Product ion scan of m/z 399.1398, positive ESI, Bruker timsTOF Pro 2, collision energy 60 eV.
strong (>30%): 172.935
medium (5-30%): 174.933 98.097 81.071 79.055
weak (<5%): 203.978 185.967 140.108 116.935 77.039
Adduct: [M+H]+
Formula: C17H27BrN4O2
Smiles: CC(=O)NC1CCC(N(C)C(=O)c2nn(C(C)(C)C)cc2Br)CC1
